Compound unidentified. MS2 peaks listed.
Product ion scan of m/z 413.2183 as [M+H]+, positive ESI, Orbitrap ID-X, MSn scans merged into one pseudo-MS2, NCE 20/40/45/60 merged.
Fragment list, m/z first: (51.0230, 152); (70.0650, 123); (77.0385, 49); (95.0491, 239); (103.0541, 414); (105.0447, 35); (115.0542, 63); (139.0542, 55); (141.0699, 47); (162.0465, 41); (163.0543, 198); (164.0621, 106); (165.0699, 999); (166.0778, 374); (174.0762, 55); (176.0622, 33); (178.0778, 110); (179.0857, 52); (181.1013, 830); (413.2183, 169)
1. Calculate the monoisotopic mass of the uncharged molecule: 412.2111
2. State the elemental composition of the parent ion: C22H29N4O4+
3. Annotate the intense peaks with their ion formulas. 181.1013 C14H13+, 166.0778 C13H10+, 165.0699 C13H9+, 103.0541 C8H7+, 51.0230 C4H3+
4. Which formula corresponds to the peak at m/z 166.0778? C13H10+
5. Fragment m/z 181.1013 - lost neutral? C8H16N4O4
6. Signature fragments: 77.0385 = phenyl
7. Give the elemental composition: C22H28N4O4
8. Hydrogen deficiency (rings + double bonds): 11
9. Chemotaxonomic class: Benzene and substituted derivatives / Diphenylmethanes
10. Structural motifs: carboxylic acid; amide; guanidine; benzene ring
11. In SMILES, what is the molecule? NC(N)=NCCCC(NC(=O)COCC(c1ccccc1)c1ccccc1)C(=O)O
